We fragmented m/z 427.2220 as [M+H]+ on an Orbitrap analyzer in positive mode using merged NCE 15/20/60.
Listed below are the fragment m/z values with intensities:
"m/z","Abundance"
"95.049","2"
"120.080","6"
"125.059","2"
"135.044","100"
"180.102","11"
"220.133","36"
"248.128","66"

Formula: C24H30N2O5
Smiles: COC(=O)C(Cc1ccccc1)NC(=O)C(CC(C)C)NC(=O)c1ccc(OC)cc1
